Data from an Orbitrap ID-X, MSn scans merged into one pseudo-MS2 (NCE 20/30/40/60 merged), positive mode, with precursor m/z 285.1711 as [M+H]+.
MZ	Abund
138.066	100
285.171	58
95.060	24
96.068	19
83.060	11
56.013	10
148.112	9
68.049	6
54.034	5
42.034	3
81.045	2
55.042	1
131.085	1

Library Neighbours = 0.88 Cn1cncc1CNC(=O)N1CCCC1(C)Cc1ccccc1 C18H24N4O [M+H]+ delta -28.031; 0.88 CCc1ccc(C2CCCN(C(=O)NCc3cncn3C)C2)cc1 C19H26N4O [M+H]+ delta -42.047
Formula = C16H20N4O
Smiles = Cn1cncc1CNC(=O)N1CCC(c2ccccc2)C1
